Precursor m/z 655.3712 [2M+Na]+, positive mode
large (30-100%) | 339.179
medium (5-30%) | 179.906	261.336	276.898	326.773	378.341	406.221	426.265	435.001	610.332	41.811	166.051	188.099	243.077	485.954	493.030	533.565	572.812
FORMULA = C17H24N4O2
INSTRUMENT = Bruker timsTOF Pro 2
COLLISION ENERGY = stepped 20/40/60 eV
CCS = 242.1
